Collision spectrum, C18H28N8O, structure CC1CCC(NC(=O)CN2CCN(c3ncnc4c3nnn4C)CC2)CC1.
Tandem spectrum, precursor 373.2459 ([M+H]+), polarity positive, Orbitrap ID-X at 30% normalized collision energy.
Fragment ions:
BIG PEAKS (>30%): m/z 177.0882 [C7H9N6+], 232.1306 [C10H14N7+]
MID-SIZE PEAKS (5-30%): m/z 203.1037 [C9H11N6+], 373.2470 [C18H29N8O+]
SMALL PEAKS (<5%): m/z 206.1152 [C8H12N7+]
